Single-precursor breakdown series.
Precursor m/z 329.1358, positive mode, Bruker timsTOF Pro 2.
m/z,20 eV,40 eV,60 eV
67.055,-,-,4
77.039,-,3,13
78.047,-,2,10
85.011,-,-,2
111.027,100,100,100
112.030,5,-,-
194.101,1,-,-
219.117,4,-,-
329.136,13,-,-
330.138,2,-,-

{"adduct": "[M+H]+", "formula": "C15H24N2O2S2", "smiles": "Cc1ccc(CN2CCC(N3CCS(=O)(=O)CC3)CC2)s1"}
